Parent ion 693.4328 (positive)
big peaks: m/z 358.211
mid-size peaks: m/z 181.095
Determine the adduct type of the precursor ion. [2M+Na]+. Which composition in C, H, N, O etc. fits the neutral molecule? C18H29N3O3. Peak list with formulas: 358.211 C18H29N3NaO3+, 181.095 C7H14N2NaO2+. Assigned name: 4-(2-methoxyacetyl)-N-{tricyclo[5.2.1.0,2,6]decan-8-yl}piperazine-1-carboxamide. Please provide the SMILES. COCC(=O)N1CCN(C(=O)NC2CC3CC2C2CCCC32)CC1. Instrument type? Bruker timsTOF Pro 2. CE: 60 eV. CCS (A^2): 258.7.
